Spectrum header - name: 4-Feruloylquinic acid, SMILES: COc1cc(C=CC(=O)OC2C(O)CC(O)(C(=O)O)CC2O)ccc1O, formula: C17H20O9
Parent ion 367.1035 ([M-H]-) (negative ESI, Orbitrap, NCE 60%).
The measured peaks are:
93.034=100 C6H5O-
134.037=77 C8H6O2-
173.045=33 C7H9O5-
67.019=20 C4H3O-
111.045=12 C6H7O2-
117.034=8 C8H5O-
71.014=8 C3H3O2-
137.024=7 C7H5O3-
59.013=7 C2H3O2-
69.034=5 C4H5O-
57.034=4 C3H5O-
83.050=4 C5H7O-
